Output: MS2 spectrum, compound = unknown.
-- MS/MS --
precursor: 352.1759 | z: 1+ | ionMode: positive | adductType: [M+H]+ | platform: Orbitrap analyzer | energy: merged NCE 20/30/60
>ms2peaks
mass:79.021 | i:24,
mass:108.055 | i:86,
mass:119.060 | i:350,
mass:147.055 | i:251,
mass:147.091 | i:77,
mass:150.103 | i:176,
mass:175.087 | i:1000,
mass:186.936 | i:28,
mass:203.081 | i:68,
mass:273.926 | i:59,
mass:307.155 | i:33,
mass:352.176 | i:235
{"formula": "C19H21N5O2", "smiles": "CCn1c(=O)n(CC(=O)Nc2cnc(CC3CC3)nc2)c2ccccc21"}
